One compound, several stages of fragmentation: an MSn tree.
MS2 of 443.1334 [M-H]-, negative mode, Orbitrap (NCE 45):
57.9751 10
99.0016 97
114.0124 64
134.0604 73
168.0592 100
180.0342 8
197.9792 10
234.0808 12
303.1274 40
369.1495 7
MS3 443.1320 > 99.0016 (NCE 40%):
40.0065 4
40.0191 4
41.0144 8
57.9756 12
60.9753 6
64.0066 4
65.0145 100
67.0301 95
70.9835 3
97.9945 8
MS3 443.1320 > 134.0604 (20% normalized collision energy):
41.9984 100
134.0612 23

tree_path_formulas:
C20H23N6O2S2- -(C17H20N4O2S)-> C3H3N2S-
C20H23N6O2S2- -(C12H15N5OS2)-> C8H8NO-
- What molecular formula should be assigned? C20H24N6O2S2
- Candidate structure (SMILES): Cc1cccc(C(=O)NC(c2nnc(SCC(=O)Nc3nccs3)n2C)C(C)C)c1
